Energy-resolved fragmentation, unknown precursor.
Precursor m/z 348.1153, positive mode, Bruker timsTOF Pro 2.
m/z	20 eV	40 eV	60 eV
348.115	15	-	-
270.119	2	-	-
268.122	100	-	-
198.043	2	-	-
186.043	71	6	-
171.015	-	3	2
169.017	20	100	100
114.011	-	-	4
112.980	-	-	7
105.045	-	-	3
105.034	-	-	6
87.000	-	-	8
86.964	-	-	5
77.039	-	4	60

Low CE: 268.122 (C13H19ClN3O+) most intense. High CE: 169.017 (C7H6ClN2O+) most intense.
- PRECURSOR_TYPE: [M+H]+
- Which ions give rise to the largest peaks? 268.122 C13H19ClN3O+, 186.043 C7H9ClN3O+, 169.017 C7H6ClN2O+
- What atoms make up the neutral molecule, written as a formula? C14H22ClN3O3S
- Tentative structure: CCC(CC)(CNC(=O)c1[nH]nc(C2CC2)c1Cl)S(C)(=O)=O
